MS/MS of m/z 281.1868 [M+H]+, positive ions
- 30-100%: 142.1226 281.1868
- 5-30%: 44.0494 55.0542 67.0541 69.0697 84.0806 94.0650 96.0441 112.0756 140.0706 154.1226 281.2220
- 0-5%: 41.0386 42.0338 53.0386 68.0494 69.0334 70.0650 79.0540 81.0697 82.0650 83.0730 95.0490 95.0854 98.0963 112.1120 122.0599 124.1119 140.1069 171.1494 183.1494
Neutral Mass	280.1787
Formula	C15H24N2O3
Rdbe	5
Smiles	CC1CC(C(=O)N2CCC(C3CCOC3)C2)CC(=O)N1
Instrument	Orbitrap ID-X, MSn scans merged into one pseudo-MS2
Collision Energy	merged NCE 20/40/45/60
